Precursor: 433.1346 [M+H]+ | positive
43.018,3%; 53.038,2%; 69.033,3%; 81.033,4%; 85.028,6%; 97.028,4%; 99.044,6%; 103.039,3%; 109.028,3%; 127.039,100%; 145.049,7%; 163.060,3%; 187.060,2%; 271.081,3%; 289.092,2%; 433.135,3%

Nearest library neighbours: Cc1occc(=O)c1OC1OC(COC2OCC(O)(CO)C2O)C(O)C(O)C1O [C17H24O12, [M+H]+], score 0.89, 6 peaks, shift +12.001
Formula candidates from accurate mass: C18H24O12 (+1.3 ppm), C23H20F4N2S (-2.3 ppm), C15H28Cl2FN4O3P (+3.0 ppm); 126 CHNOPSFCl formulas within 5 ppm
Q: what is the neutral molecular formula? C18H24O12
Identify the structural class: Saccharolipids
Name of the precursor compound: Licoagroside B
Annotation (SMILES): Cc1occc(=O)c1OC1OC(COC(=O)CC(C)(O)CC(=O)O)C(O)C(O)C1O
Reported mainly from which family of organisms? Fabaceae
Instrument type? Orbitrap ID-X
CE: stepped or merged NCE 15/20/60
